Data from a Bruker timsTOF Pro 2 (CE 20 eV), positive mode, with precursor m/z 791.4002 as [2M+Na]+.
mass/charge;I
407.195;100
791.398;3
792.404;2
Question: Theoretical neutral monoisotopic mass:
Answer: 384.2049
Question: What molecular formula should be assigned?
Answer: C22H28N2O4
Question: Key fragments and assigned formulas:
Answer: 407.195 C22H28N2NaO4+
